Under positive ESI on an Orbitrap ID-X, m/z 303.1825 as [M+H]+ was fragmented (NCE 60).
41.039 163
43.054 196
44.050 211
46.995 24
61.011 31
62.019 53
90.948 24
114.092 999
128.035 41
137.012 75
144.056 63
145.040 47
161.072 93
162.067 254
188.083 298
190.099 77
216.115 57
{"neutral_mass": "302.1743", "candidate_formulas": "C11H25F3N4S (+0.1 ppm), C9H22N10S (+0.9 ppm), C16H22N4O2 (+3.1 ppm), C10H24F2N4O4 (-4.4 ppm), C16H30OS2 (+4.7 ppm); 9 CHNOPSFCl formulas within 5 ppm", "formula": "C16H22N4O2", "smiles": "CCn1c(=O)c(NCCNC(=O)C(C)C)nc2ccccc21"}
